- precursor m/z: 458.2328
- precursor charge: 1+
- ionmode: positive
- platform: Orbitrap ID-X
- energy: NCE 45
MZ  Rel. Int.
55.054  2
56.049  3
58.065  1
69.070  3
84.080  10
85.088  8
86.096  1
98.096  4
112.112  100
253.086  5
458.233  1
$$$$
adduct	[M+H]+
formula	C29H31NO4
precursor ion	C29H32NO4+
smiles	CC1=C(c2ccc(O)cc2)C(c2ccc(OCCN3CCCCC3)cc2)Oc2cc(O)ccc21
name	rac-Acolbifene
